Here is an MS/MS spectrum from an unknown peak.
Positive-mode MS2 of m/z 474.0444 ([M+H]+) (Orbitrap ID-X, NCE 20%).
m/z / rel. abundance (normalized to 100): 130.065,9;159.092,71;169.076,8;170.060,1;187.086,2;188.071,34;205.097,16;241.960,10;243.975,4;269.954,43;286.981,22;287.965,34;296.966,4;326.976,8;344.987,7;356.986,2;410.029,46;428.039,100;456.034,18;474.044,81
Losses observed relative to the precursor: CH2O2 (formic acid (or H2O + CO)) to 428.039. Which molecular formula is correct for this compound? C22H17Cl2N3O3S. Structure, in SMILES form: O=C(Cc1csc(-c2c(Cl)cccc2Cl)n1)NC(Cc1c[nH]c2ccccc12)C(=O)O.
